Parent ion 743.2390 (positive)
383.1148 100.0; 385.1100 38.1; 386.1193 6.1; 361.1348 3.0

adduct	[2M+Na]+
formula	C19H21ClN2O3
instrument	Bruker timsTOF Pro 2
collision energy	20 eV
ccs	264.7
